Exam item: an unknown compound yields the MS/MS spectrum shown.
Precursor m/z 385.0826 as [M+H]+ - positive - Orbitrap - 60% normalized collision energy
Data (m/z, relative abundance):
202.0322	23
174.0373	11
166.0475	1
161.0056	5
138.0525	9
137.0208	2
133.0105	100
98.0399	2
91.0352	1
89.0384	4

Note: [M+H]+ assumed; M = 385.0826 - 1.0073 = 384.0753 Da.
99 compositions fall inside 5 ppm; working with C17H15F3N2O3S (-0.6 ppm; RDBE 10).
Fragment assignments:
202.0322 C11H8NOS+, loss of C6H8F3NO2
138.0525 C5H7F3N+, loss of C12H9NO3S
Pieces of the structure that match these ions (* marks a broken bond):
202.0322 *C(=O)c1sc(C)nc1-c1ccccc1
138.0525 *C1CN(*)CC1C(F)(F)F
It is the C17H15F3N2O3S compound drawn as Cc1nc(-c2ccccc2)c(C(=O)N2CC(C(=O)O)C(C(F)(F)F)C2)s1.
Isomers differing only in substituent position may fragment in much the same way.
